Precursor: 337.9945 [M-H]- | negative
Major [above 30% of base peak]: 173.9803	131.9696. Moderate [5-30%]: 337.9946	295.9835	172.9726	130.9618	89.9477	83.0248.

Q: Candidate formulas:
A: C12H10ClN5OS2 (+0.7 ppm), C9H6Cl2F3N7 (+1.2 ppm), C11H10N5O2PS2 (+1.2 ppm), C17H9NO3S2 (-1.8 ppm), C10H3F2N7O3S (+9.3 ppm); 102 CHNOPSFCl formulas within 10 ppm
Q: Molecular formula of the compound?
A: C12H10ClN5OS2
Q: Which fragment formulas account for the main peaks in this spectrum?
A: 295.9835 C10H7ClN5S2-; 173.9803 C4H4N3OS2-; 131.9696 C2H2N3S2-
Q: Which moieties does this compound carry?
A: amide; thioether; benzene ring; imidazole; aryl chloride
Q: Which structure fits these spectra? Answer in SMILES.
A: CC(=O)Nc1nnc(SCc2nc3cc(Cl)ccc3[nH]2)s1
Q: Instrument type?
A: Bruker timsTOF Pro 2
Q: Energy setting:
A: stepped 20/40/60 eV
Q: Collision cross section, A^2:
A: 176.2
